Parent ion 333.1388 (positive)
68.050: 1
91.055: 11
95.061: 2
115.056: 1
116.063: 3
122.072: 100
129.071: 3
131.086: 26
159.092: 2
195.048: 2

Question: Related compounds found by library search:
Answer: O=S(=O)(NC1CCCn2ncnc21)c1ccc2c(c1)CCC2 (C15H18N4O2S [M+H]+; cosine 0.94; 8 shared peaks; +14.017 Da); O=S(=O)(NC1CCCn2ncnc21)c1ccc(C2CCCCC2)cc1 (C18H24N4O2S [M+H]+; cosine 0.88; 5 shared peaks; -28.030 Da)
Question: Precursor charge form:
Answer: [M+H]+
Question: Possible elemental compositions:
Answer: C16H20N4O2S (+2.5 ppm), C12H26ClFN2O3S (-6.5 ppm), C9H23ClFN6O2P (+6.8 ppm); 66 CHNOPSFCl formulas within 10 ppm
Question: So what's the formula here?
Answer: C16H20N4O2S
Question: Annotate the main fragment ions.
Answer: 131.086 C10H11+, 122.072 C6H8N3+, 91.055 C7H7+
Question: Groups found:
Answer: sulfonamide, benzene ring
Question: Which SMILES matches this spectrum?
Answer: O=S(=O)(NC1CCCn2ncnc21)c1ccc2c(c1)CCCC2
Question: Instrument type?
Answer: Bruker timsTOF Pro 2
Question: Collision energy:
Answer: 40 eV
Question: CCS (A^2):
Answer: 180.5
